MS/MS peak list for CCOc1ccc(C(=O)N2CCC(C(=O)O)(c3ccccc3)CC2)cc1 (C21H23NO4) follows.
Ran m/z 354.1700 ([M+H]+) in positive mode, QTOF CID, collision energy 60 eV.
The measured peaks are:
149.0600; 7 <C9H9O2+> / 121.0288; 100 <C7H5O2+> / 93.0337; 38 <C6H5O+> / 65.0389; 6 <C5H5+>
